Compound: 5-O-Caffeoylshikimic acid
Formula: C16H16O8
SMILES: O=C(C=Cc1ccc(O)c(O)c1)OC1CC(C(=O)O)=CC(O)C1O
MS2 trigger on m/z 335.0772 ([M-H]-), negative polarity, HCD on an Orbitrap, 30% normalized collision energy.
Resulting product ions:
strong (>30%): 179.034
medium (5-30%): 135.045 161.024 335.077
weak (<5%): 93.034 111.045 137.024 155.034 173.045 267.065
